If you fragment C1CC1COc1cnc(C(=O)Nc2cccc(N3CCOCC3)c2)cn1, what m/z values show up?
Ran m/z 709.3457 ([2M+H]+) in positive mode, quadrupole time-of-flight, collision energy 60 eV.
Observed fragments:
strong (>30%): 177.0674 [C9H9N2O2+] 301.1305 [C15H17N4O3+]
medium (5-30%): 123.0210 177.1028 [C10H13N2O+] 337.1654 [C19H21N4O2+]
